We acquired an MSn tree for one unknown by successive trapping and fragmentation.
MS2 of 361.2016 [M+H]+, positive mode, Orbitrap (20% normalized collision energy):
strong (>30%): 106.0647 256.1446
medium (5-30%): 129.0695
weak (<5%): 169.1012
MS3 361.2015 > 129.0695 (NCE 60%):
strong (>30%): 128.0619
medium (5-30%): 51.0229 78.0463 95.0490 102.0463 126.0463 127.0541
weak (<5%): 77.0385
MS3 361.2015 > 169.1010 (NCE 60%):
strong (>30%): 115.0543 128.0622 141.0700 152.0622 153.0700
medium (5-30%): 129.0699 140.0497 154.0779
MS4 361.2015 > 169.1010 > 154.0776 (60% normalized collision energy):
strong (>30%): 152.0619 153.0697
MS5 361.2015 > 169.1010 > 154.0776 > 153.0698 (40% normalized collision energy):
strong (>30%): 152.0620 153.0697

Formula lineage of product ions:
C22H25N4O+ -(C12H16N4O)-> C10H9+
Question: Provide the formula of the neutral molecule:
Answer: C22H24N4O
Question: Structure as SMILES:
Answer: Cc1ccccc1C1(C(=O)Nc2ccn(CCc3ccncc3)n2)CCC1
